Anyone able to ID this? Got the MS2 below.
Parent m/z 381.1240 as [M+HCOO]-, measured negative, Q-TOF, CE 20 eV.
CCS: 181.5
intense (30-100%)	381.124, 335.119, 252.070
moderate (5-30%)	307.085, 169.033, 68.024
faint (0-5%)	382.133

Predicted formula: C15H20N4O3S. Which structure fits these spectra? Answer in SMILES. O=S(=O)(c1cccc(CC)c1)N1CCC(O)(Cn2ccnn2)C1.
